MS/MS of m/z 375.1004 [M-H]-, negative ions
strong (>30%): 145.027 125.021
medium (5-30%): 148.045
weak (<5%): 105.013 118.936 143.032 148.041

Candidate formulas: C22H12N6O (+1.1 ppm), C16H19F3N2O3S (+2.2 ppm), C21H17ClN4O (-3.8 ppm), C19H18F2N2O2S (+5.2 ppm), C10H18F2N4O9 (+9.3 ppm); 141 CHNOPSFCl formulas within 10 ppm. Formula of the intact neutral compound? C16H19F3N2O3S. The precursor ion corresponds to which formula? C16H18F3N2O3S-. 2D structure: O=C(c1cccc(C(F)F)c1F)N1CC(S(=O)(=O)NC2CCCC2)C1. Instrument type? Bruker timsTOF Pro 2. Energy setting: 40 eV. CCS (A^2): 202.2.
